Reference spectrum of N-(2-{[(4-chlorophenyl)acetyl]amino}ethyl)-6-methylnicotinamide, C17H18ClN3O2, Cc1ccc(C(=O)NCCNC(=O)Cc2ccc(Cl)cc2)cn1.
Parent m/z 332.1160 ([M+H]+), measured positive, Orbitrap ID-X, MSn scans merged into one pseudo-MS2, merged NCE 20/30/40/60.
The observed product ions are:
strong (>30%): 65.0384 92.0493 120.0442 125.0151 163.0865 195.0682 332.1160
medium (5-30%): 44.0494 51.0229 110.0598 162.1025 180.1131 196.0523
weak (<5%): 42.0338 63.0229 89.0384 137.0708
